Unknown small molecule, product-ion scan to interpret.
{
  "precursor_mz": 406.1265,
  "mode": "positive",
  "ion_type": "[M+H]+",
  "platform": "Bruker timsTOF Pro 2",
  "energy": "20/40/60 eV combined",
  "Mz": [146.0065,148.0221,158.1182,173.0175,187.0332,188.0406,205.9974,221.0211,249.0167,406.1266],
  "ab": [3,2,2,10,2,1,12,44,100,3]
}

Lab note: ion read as [M+H]+, so M = 406.1265 - 1.0073 = 405.1192 Da.
157 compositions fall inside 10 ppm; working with C19H23N3O3S2 (+2.8 ppm; RDBE 10).
Peak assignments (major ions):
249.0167 C11H9N2OS2+, loss of C8H15NO2
221.0211 C10H9N2S2+, loss of C9H15NO3
205.9974 C9H6N2S2+, loss of C10H18NO3
173.0175 C9H5N2S+, loss of C10H19NO3S
146.0065 C8H4NS+, loss of C11H20N2O3S
Conclusion: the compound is CCOC(=O)C1CCN(C(=O)CSc2ncnc3sc4c(c23)CCC4)CC1, formula C19H23N3O3S2.
